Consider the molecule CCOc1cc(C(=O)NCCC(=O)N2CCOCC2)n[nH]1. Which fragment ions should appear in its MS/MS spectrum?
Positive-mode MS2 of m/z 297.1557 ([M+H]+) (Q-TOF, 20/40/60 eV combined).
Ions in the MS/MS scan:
139.0512;100
210.0881;90
111.0195;60
168.0773;50
142.0870;13
88.0764;8
297.1581;8
156.0773;3
114.0555;2
Collision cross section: 171.3
